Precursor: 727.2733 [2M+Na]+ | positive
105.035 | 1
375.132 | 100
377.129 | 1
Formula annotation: C20H20N2O4
Assign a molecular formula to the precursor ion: C40H40N4NaO8+
Please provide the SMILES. O=C(Nc1ccc2c(c1)OCCCO2)C1CCN1C(=O)c1ccccc1
Instrument: Bruker timsTOF Pro 2
Collision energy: 60 eV
Collision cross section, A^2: 270.8
